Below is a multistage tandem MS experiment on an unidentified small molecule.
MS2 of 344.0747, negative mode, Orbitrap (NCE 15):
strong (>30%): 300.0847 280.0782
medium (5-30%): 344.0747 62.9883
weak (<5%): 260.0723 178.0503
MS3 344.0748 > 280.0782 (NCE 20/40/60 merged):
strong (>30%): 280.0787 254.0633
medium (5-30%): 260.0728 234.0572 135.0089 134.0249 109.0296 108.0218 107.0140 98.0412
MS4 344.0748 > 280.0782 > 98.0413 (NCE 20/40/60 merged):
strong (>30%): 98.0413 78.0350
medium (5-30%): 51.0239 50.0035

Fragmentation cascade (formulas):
C15H13F3NO5- -(CHFO2)-> C14H12F2NO3-
Ion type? [M-H]-
Identify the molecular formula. C15H14F3NO5
Connectivity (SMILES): O=C(c1ccc2c(c1)OCCO2)N1CCC(C(=O)O)(C(F)(F)F)C1
Which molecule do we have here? 1-(2,3-dihydro-1,4-benzodioxine-6-carbonyl)-3-(trifluoromethyl)pyrrolidine-3-carboxylic acid
